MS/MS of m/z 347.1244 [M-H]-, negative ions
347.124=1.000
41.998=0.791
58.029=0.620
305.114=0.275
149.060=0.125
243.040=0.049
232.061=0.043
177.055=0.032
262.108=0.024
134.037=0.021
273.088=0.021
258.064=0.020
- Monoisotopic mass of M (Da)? 348.1321
- Predicted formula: C17H20N2O6
- Which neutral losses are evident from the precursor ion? C2H2O (ketene) to 305.114
- Elucidated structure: COC(=O)C1=C(C)NC(=O)N(C(C)=O)C1c1ccc(OC)c(OC)c1
- Which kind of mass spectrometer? Orbitrap ID-X
- Which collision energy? NCE 20/30/60 merged
